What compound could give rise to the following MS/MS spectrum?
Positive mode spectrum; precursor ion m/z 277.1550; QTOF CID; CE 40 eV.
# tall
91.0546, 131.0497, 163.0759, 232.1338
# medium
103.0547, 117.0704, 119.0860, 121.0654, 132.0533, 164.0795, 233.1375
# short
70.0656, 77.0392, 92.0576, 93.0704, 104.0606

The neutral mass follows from [M+H]+ as 277.1550 - 1.0073 = 276.1477 Da.
How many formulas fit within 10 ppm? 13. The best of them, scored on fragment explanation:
C15H20N2O3 +1.2 ppm, 93%
C9H21N6O2P +4.9 ppm, 31%
C8H17FN8O2 +6.8 ppm, 70%
C15H20N2O3 was retained as the molecular formula: +1.2 ppm, RDBE 7, best fragment agreement.
Explained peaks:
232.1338 C14H18NO2+, loss of formamide (or NH3 + CO) (CH3NO)
163.0759 C10H11O2+, loss of C5H10N2O
131.0497 C9H7O+, loss of C6H14N2O2
121.0654 C8H9O+, loss of C7H12N2O2
119.0860 C9H11+, loss of C6H10N2O3
117.0704 C9H9+, loss of C6H12N2O3
103.0547 C8H7+, loss of C7H14N2O3
91.0546 C7H7+, loss of C8H14N2O3; benzyl/tropylium
70.0656 C4H8N+, loss of C11H13NO3; pyrrolinium (proline/pyrrolidine immonium)
Rough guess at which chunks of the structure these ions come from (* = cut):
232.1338 *C1CCCN1CCc1ccc(C(=O)OC)cc1
163.0759 *CCc1ccc(C(=O)OC)cc1
131.0497 *CCc1ccc(C(*)=O)cc1
121.0654 *Cc1ccc(C(*)=O)cc1
Record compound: methyl 4-[2-(2-carbamoylpyrrolidin-1-yl)ethyl]benzoate [C15H20N2O3] COC(=O)c1ccc(CCN2CCCC2C(N)=O)cc1
